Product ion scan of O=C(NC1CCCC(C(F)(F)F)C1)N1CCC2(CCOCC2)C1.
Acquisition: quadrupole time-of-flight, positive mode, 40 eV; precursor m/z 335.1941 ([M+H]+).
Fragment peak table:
[x=79.0544; i=7; ann=C6H7+ / x=81.0703; i=5; ann=C6H9+ / x=91.0543; i=3; ann=C7H7+ / x=95.0857; i=7; ann=C7H11+ / x=96.0808; i=2; ann=C6H10N+ / x=105.0701; i=3; ann=C8H9+ / x=107.0856; i=6; ann=C8H11+ / x=111.0606; i=5; ann=C7H8F+ / x=121.0656; i=2 / x=122.0970; i=3 / x=124.1124; i=2; ann=C8H14N+ / x=131.0669; i=10; ann=C7H9F2+ / x=138.0922; i=33 / x=140.1074; i=3; ann=C8H14NO+ / x=142.1231; i=100; ann=C8H16NO+ / x=150.0916; i=8; ann=C9H12NO+ / x=151.0745; i=2; ann=C9H11O2+ / x=168.1027; i=22; ann=C9H14NO2+ / x=185.1287; i=8; ann=C9H17N2O2+ / x=335.1952; i=17; ann=C16H26F3N2O2+]
